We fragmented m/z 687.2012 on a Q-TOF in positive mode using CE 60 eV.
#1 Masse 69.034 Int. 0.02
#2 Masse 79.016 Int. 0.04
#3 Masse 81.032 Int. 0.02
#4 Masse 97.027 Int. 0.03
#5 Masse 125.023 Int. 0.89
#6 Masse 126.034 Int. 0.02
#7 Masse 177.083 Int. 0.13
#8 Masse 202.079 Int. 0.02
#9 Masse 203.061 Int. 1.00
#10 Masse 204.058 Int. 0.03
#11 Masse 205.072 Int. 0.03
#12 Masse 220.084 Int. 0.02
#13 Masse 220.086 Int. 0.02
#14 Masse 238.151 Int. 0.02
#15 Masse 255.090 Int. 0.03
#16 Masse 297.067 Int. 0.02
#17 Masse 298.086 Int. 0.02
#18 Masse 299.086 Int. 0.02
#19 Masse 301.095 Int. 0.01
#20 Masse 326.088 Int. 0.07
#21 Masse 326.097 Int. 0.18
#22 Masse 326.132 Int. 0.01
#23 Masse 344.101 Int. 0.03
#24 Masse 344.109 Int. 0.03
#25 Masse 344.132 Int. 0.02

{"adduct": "[2M+H]+", "formula": "C17H14FN3O4", "fragments": "125.023 C6H5O3+; 79.016 C5H3O+", "rdbe": "12", "groups": "carboxylic acid, amide, benzene ring, furan, pyrazole, aryl fluoride", "smiles": "Cc1c(C(=O)NCc2ccc(C(=O)O)o2)cnn1-c1ccc(F)cc1", "name": "5-({[1-(4-fluorophenyl)-5-methyl-1H-pyrazol-4-yl]formamido}methyl)furan-2-carboxylic acid"}
